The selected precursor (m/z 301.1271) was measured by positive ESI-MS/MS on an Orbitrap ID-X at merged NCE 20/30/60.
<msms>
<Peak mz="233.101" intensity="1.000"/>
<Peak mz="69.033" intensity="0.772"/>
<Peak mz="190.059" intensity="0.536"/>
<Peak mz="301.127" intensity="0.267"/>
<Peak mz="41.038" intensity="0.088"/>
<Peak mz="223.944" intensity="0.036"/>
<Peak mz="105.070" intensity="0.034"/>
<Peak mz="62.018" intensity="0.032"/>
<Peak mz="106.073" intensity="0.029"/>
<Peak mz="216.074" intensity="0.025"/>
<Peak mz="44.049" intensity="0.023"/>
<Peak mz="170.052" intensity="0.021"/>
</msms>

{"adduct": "[M+H]+", "neutral_mass": "300.1198", "candidate_formulas": "C13H15F3N4O (+0.1 ppm), C10H22ClFN4OS (+3.8 ppm), C16H14F2N4 (+3.9 ppm), C9H22FN4O2PS (+4.4 ppm), C12H19F3O5 (+4.5 ppm); 20 CHNOPSFCl formulas within 5 ppm", "formula": "C13H15F3N4O", "fragments": "233.101 C9H12F3N4+, 190.059 C7H7F3N3+, 69.033 C4H5O+", "rdbe": "7", "smiles": "O=C(C1CC1)N1CCN(c2nccc(C(F)(F)F)n2)CC1"}
